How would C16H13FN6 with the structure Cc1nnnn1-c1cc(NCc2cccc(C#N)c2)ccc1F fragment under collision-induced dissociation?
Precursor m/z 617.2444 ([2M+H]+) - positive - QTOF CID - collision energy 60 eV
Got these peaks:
strong (>30%): 116.049 165.071
medium (5-30%): 178.079 225.082 261.115 266.111 281.117
weak (<5%): 142.054 164.063 213.084
